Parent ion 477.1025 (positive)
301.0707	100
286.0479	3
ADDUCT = [M+H]+
NEUTRAL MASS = 476.0955
FORMULA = C22H20O12
NEUTRAL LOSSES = C6H8O6 (an anhydro-hexuronic acid) to 301.0707
CLASS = Flavonoids / Flavonoid glycosides
SMILES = c1(O)ccccc1-c1cc(=O)c2c(O)c(OC)c(OC3OC(C(=O)O)C(O)C(O)C3O)cc2o1
INSTRUMENT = Orbitrap ID-X
COLLISION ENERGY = NCE 30
